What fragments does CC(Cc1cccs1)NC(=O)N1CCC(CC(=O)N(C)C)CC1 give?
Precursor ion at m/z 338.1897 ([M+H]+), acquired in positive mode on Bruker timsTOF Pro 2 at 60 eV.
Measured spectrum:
strong (>30%): 72.0447 82.0655
medium (5-30%): 81.0702 83.0493 97.0112 126.0918 154.1233
weak (<5%): 80.0498
Ion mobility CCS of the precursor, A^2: 175.6
